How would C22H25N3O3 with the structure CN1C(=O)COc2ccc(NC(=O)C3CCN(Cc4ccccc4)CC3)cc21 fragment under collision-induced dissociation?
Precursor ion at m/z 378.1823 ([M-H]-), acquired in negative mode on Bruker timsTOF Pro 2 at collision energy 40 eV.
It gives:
STRONG: 321.1625, 336.1727
MEDIUM: 135.0562, 147.0317, 309.1618, 378.1843
WEAK: 120.0446, 161.0346, 230.1061
CCS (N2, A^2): 215.0
